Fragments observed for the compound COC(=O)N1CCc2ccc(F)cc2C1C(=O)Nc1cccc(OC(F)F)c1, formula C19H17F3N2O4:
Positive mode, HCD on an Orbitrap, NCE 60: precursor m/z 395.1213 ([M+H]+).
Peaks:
mass = [42.0339, 97.0760, 133.0447, 135.0604, 148.0556, 149.0635, 150.0713, 164.0870, 174.0162, 208.0769]
RelativeIntensity = [110, 47, 62, 119, 36, 268, 43, 643, 55, 999]
